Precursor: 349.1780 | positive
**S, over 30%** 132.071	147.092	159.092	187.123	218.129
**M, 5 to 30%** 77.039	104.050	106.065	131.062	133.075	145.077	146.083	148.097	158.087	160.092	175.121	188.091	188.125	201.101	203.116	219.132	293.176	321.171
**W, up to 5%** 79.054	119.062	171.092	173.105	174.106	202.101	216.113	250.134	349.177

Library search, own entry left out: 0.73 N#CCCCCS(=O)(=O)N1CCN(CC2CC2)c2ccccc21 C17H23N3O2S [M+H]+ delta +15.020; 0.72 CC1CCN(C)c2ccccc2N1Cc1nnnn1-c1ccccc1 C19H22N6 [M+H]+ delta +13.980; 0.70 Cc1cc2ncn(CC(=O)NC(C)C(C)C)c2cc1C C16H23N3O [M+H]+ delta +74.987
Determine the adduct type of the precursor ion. [M+H]+
Possible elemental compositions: C19H20N6O (+2.5 ppm), C15H28N2O5S (-3.4 ppm), C13H27F3N2O3S (+3.7 ppm), C11H24N8O3S (+4.4 ppm); 52 CHNOPSFCl formulas within 10 ppm
What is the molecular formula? C19H20N6O
Signature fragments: 77.039 = phenyl
Resolved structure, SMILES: c1ccc2c(c1)N(C)CCN2C(=O)C(C)n1nnc(-c2ccccc2)n1
What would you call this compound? 1-(4-methyl-1,2,3,4-tetrahydroquinoxalin-1-yl)-2-(5-phenyl-2H-1,2,3,4-tetrazol-2-yl)propan-1-one
MS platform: Bruker timsTOF Pro 2
CE: stepped 20/40/60 eV
Collision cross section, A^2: 180.3
